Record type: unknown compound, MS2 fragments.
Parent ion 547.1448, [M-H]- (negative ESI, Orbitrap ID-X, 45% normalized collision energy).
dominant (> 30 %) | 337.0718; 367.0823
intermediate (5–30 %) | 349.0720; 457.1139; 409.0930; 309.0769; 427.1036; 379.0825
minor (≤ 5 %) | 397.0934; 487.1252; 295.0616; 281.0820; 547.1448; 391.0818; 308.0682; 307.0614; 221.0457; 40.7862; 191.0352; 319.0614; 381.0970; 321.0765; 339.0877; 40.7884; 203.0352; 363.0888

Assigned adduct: [M-H]-. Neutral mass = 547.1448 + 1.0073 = 548.1521 Da.
Within 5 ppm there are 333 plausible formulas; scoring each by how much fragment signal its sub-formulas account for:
C23H26ClFN8O3S -0.1 ppm, 95%
C22H26FN8O4PS +0.3 ppm, 99%
C25H23F3N4O7 +0.4 ppm, 96%
C26H27F2N2O7P -0.6 ppm, 97%
C26H28O13 -1.7 ppm, 96%
Tied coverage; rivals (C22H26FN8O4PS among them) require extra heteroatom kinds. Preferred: C26H28O13, -1.7 ppm, RDBE 13.
Sub-formulas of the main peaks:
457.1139 C23H21O10-, loss of C3H6O3
427.1036 C22H19O9-, loss of C4H8O4
409.0930 C22H17O8-, loss of C4H10O5
397.0934 C21H17O8-, loss of C5H10O5
379.0825 C21H15O7-, loss of C5H12O6
367.0823 C20H15O7-, loss of a hexose (C6H12O6)
349.0720 C20H13O6-, loss of C6H14O7
337.0718 C19H13O6-, loss of C7H14O7
309.0769 C18H13O5-, loss of C8H14O8
NP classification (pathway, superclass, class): Shikimates and Phenylpropanoids > Flavonoids > Flavones
The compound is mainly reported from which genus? Scutellaria
Verdict: Chrysin 6-C-arabinoside 8-C-glucoside, formula C26H28O13, SMILES c1(=O)cc(-c2ccccc2)oc2c(C3OC(CO)C(O)C(O)C3O)c(O)c(C3OCC(O)C(O)C3O)c(O)c12.
